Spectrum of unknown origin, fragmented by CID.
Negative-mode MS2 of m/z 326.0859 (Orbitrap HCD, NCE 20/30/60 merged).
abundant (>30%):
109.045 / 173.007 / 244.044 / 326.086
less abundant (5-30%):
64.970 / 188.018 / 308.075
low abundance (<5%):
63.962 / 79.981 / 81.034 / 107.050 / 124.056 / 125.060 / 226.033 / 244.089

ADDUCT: [M-H]-
NEUTRAL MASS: 327.0941
PRECURSOR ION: C15H17FNO4S-
FRAGMENTS: 308.075 C15H15FNO3S-; 244.044 C13H10NO2S-; 188.018 C10H6NOS-; 109.045 C7H6F-; 64.970 HO2S-
NEUTRAL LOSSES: H2O (water) to 308.075
FORMULA: C15H18FNO4S
RDBE: 7
GROUPS: alcohol, sulfonamide, benzene ring, furan, aryl fluoride
SMILES: Cc1cc(F)ccc1S(=O)(=O)NCC(C)(O)Cc1ccco1
